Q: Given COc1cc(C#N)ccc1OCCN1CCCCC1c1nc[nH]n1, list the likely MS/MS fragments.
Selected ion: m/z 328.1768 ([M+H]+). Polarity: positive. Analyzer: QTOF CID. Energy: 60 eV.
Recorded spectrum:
strong (>30%): 83.073 96.081
medium (5-30%): 82.066 110.097 111.104 148.040 146.024 96.056
weak (<5%): 92.050 120.056 136.088 108.056 116.050 123.067 120.045
